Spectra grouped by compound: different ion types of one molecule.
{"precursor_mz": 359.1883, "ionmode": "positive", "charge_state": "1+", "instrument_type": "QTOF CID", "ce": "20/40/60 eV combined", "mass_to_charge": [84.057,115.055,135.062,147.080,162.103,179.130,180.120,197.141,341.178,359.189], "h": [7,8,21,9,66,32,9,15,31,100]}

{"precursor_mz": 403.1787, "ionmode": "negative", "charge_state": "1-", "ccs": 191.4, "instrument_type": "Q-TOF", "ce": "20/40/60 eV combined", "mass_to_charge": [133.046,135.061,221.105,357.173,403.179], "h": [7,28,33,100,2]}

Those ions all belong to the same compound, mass 358.1810 from 359.1883 as [M+H]+; 358.1805 from 403.1787 as [M+HCOO]-.
FORMULA: C19H23FN4O2
FRAGMENTS: from the [M+HCOO]- precursor, 357.173 C19H22FN4O2-, 221.105 C10H13N4O2-, 135.061 C9H8F-, 133.046 C9H6F-
SMILES: Cn1cnnc1C1CC(O)C(CNC(=O)CC=Cc2ccc(F)cc2)C1
